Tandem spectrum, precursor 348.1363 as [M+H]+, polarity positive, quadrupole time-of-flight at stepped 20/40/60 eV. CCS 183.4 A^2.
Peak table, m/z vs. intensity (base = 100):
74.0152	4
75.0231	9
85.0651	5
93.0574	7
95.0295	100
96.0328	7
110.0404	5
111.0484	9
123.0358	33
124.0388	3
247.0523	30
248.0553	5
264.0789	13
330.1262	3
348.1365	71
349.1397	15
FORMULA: C17H18FN3O4
SMILES: COc1cc(=O)c(C(=O)NCC2CCCO2)nn1-c1ccc(F)cc1
